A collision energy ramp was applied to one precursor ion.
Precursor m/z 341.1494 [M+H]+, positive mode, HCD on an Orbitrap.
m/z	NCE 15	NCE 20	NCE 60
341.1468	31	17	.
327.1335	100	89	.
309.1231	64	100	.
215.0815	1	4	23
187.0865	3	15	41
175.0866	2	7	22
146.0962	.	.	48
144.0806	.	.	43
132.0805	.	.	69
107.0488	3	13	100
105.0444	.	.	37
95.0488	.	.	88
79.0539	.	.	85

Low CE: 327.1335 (C18H19N2O4+) most intense. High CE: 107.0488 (C7H7O+) most intense.
Question: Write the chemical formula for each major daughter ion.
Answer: 327.1335 C18H19N2O4+, 309.1231 C18H17N2O3+, 215.0815 C12H11N2O2+, 187.0865 C11H11N2O+, 175.0866 C10H11N2O+, 146.0962 C10H12N+, 144.0806 C10H10N+, 132.0805 C9H10N+
Question: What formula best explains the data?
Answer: C19H20N2O4
Question: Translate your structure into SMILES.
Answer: COC(=O)N1CCc2ccc(NC(=O)COc3ccccc3)cc2C1
